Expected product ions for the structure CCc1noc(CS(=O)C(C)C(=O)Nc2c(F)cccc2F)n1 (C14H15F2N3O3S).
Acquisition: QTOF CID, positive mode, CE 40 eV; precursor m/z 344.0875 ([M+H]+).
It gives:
peaks <- data.frame(mzs = c(71.0609, 88.9694, 112.0636, 130.0466, 156.0630, 159.0227, 166.0663, 186.0729),
  intensities = c(0.45, 0.52, 0.26, 0.89, 0.17, 1.00, 0.31, 0.33),
  annotation = c("C3H7N2+", NA, "C5H8N2O+", "C6H6F2N+", "C8H8F2N+", NA, "C9H9FNO+", "C9H10F2NO+"))
Collision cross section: 167.5
